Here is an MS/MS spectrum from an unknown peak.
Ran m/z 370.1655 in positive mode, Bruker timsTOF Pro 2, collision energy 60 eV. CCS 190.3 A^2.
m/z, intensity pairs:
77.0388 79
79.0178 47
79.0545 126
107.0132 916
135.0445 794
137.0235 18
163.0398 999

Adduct [M+H]+ -> M = 370.1655 - 1.0073 = 369.1582 Da
Of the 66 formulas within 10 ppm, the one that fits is C21H23NO5 (+1.6 ppm, RDBE 11).
Annotated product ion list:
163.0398 C9H7O3+, loss of C12H17NO2
135.0445 C8H7O2+, loss of C13H17NO3
107.0132 C6H3O2+, loss of C15H21NO3
79.0545 C6H7+, loss of C15H17NO5
79.0178 C5H3O+, loss of C16H21NO4
77.0388 C6H5+, loss of C15H19NO5; phenyl
Suggested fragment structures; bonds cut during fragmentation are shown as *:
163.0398 *C(=O)c1ccc2c(c1)OCCO2
135.0445 *c1ccc2c(c1)OCCO2
79.0545 *c1ccccc1
77.0388 *c1ccccc1
Which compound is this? [(4-phenylbutan-2-yl)carbamoyl]methyl 2,3-dihydro-1,4-benzodioxine-6-carboxylate, C21H23NO5, SMILES CC(CCc1ccccc1)NC(=O)COC(=O)c1ccc2c(c1)OCCO2.
